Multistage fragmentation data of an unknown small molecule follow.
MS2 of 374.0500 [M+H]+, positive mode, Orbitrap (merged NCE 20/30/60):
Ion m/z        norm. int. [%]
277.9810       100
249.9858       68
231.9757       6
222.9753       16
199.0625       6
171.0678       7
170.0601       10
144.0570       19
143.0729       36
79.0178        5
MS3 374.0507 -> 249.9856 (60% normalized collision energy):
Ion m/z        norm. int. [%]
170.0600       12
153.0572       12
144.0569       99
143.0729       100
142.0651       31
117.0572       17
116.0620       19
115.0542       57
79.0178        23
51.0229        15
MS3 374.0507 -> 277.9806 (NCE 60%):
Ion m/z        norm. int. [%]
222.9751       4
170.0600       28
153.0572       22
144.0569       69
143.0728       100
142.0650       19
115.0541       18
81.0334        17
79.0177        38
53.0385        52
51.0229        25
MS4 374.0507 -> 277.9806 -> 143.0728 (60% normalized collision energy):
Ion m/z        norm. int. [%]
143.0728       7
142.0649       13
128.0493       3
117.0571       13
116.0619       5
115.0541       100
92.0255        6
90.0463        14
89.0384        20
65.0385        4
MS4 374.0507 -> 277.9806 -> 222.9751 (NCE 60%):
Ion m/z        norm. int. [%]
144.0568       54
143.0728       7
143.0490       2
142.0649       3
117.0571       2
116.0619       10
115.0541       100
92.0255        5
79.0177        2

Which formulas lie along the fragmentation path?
C17H17BrN3O2+ -(C6H8N2O)-> C11H9BrNO+
C17H17BrN3O2+ -(C5H8N2)-> C12H9BrNO2+ -(C2BrO2)-> C10H9N+
C17H17BrN3O2+ -(C5H8N2)-> C12H9BrNO2+ -(C2HNO)-> C10H8BrO+
Question: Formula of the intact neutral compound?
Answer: C17H16BrN3O2
Question: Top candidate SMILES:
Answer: Cc1cc(C)n(Cc2ccc(C(=O)Nc3cccc(Br)c3)o2)n1
